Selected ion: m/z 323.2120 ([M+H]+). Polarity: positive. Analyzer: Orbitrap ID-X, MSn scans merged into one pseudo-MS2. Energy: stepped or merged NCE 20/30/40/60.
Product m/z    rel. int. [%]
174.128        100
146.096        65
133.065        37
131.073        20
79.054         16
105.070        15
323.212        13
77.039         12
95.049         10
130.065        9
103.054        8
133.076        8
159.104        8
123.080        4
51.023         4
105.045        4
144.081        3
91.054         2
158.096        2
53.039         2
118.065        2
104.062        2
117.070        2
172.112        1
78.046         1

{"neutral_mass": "322.2045", "formula": "C21H26N2O", "fragments": "174.128 C12H16N+, 146.096 C10H12N+, 133.065 C9H9O+", "diagnostic_ions": "91.054 = benzyl/tropylium, 77.039 = phenyl", "smiles": "Cc1ccc(C(=O)NCCc2ccc3c(c2)CCCN3C)cc1C"}
